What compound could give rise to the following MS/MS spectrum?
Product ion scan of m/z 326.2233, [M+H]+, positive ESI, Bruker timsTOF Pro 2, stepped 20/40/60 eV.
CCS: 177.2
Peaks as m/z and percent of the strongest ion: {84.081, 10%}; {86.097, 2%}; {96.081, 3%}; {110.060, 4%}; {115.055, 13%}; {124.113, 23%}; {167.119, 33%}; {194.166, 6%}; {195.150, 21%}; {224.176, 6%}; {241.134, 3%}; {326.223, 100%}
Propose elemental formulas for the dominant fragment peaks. 224.176 C12H22N3O+, 195.150 C11H19N2O+, 194.166 C11H20N3+, 167.119 C9H15N2O+, 124.113 C8H14N+, 115.055 C9H7+, 110.060 C6H8NO+, 84.081 C5H10N+
What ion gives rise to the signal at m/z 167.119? C9H15N2O+
Neutral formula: C20H27N3O
What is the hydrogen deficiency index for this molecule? 9
Functional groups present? tertiary amine, urea, benzene ring, piperidine, alkyne
Output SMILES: O=C(NCC#Cc1ccccc1)N1CCC(N2CCCCC2)CC1
Exam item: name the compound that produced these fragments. N-(3-phenylprop-2-yn-1-yl)-[1,4'-bipiperidine]-1'-carboxamide
